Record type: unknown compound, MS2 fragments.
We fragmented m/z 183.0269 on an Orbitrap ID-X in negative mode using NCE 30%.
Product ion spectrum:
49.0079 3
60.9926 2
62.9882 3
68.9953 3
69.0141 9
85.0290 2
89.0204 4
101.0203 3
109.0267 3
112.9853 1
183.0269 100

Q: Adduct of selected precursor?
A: [M-H]-
Q: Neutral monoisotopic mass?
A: 184.0347
Q: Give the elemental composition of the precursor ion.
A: C6H6F3O3-
Q: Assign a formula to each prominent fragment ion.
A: 89.0204 C4H3F2-; 49.0079 C4H-
Q: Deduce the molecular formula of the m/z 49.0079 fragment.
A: C4H-
Q: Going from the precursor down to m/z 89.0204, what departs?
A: C2H3FO3
Q: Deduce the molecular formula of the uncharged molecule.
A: C6H7F3O3
Q: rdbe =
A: 2
Q: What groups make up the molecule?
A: carboxylic acid; trifluoromethyl
Q: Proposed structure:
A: C1(C(F)(F)F)OCCC1C(=O)O
